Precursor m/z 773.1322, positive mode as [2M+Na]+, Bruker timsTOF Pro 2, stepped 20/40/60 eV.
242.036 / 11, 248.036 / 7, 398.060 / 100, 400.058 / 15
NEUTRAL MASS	375.0711
FORMULA	C17H17N3O3S2
SMILES	Cc1ccc(S(=O)(=O)N(C)CC(=O)Nc2nc3ccccc3s2)cc1
